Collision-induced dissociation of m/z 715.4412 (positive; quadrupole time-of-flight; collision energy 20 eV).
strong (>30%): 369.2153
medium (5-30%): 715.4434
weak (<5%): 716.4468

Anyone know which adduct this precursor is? [2M+Na]+
Write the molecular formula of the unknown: C20H30N2O3
Determine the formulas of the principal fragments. 369.2153 C20H30N2NaO3+
